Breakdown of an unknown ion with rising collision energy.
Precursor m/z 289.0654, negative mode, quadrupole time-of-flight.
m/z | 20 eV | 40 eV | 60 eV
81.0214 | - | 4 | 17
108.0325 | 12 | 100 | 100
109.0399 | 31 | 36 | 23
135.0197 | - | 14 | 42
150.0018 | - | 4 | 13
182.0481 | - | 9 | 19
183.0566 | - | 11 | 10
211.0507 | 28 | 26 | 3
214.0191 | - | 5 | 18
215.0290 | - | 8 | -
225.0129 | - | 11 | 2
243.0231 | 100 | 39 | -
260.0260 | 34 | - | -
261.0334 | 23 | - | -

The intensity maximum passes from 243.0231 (C12H7N2O2S-) at low energy to 108.0325 (C5H4N2O-) at high energy.
{"adduct": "[M-H]-", "fragments": "261.0334 C12H9N2O3S-, 260.0260 C12H8N2O3S-, 243.0231 C12H7N2O2S-, 225.0129 C12H5N2OS-, 214.0191 C11H6N2OS-, 211.0507 C12H7N2O2-, 183.0566 C11H7N2O-, 150.0018 C7H4NOS-", "formula": "C14H14N2O3S", "name": "2-(ethanesulfinyl)-N-(3-hydroxypyridin-2-yl)benzamide", "smiles": "CCS(=O)c1ccccc1C(=O)Nc1ncccc1O"}
